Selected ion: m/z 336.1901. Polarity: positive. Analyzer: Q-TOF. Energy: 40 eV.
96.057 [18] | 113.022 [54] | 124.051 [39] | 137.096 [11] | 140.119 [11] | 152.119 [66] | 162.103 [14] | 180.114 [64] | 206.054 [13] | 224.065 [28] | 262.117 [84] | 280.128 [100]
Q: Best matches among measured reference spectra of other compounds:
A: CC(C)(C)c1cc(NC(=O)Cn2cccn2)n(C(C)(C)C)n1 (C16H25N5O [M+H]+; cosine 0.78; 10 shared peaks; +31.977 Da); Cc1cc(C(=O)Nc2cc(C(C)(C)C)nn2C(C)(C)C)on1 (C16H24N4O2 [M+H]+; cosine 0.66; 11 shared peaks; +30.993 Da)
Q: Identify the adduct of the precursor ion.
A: [M+H]+
Q: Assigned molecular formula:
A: C15H24F3N3O2
Q: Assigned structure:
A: CC(C)(C)c1cc(NC(=O)COCC(F)(F)F)n(C(C)(C)C)n1
Q: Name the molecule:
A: N-(1,3-di-tert-butyl-1H-pyrazol-5-yl)-2-(2,2,2-trifluoroethoxy)acetamide
